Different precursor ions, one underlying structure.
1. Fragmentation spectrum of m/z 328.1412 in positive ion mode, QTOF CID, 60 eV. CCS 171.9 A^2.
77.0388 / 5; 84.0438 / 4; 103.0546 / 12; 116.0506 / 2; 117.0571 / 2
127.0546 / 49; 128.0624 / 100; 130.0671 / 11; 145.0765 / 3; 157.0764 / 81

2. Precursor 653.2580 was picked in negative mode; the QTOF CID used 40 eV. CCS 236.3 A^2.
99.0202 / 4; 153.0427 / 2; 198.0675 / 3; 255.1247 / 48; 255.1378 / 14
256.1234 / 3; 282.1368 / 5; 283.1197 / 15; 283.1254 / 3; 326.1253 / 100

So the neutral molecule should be 327.1339 from 328.1412 as [M+H]+, 327.1326 from 653.2580 as [2M-H]-.
{"formula": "C16H17N5O3", "fragments": "from the [2M-H]- precursor, 326.1253 C16H16N5O3-, 283.1197 C15H15N4O2-, 282.1368 C15H16N5O-, 255.1247 C14H15N4O-, 99.0202 C3H3N2O2-", "smiles": "N1C(=O)NC(CCC(=O)NCc2ccc(-c3ccn[nH]3)cc2)C1=O", "name": "3-(2,5-dioxoimidazolidin-4-yl)-N-{[4-(1H-pyrazol-5-yl)phenyl]methyl}propanamide"}
